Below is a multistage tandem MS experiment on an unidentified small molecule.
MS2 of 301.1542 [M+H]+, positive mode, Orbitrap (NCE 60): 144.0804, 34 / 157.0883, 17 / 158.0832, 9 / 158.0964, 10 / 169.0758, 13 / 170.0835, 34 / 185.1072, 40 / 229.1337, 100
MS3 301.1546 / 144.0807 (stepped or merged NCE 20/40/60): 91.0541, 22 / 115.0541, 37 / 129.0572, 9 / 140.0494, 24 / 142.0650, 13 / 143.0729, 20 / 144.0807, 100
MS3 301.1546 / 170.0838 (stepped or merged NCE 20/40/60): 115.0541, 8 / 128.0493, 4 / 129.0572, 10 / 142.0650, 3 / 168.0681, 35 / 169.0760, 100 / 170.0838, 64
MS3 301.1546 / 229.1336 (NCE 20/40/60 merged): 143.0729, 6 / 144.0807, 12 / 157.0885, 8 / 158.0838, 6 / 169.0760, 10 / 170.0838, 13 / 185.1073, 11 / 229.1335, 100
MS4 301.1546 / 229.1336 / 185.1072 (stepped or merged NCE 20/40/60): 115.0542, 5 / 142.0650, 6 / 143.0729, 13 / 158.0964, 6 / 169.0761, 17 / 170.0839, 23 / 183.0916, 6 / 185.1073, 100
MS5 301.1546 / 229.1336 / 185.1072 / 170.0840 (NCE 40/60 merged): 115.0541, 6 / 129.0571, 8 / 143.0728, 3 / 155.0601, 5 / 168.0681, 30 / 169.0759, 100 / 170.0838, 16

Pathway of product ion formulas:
C17H21N2O3+, minus C7H11NO3 gives C10H10N+
C17H21N2O3+, minus C6H11O3 gives C11H10N2+
C17H21N2O3+, minus C3H4O2 gives C14H17N2O+, minus C2H4O gives C12H13N2+, minus CH3 gives C11H10N2+
Formula: C17H20N2O3
Name: ethyl 6-methyl-4-(4-morpholinyl)-3-quinolinecarboxylate
Smiles: CCOC(=O)c1cnc2ccc(C)cc2c1N1CCOCC1
